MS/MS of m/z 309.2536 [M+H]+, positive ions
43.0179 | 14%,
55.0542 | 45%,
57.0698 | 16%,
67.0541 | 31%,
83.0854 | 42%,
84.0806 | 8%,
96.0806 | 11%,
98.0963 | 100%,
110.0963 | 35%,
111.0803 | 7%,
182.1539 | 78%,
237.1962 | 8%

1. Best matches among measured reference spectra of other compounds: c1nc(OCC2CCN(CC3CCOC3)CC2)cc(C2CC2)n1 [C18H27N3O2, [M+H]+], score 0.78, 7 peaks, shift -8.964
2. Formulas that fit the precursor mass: C18H32N2O2 (-0.2 ppm), C11H32N8S (-2.4 ppm), C13H33ClN6 (+2.6 ppm), C15H33FN2O3 (-3.9 ppm); 5 CHNOPSFCl formulas within 5 ppm
3. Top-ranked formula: C18H32N2O2
4. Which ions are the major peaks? 182.1539 C11H20NO+; 110.0963 C7H12N+; 98.0963 C6H12N+; 83.0854 C6H11+; 55.0542 C4H7+
5. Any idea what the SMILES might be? O=C(CC1CCCC1)NCC1CCN(C2CCOCC2)CC1
6. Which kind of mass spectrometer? Orbitrap ID-X
7. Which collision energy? NCE 60
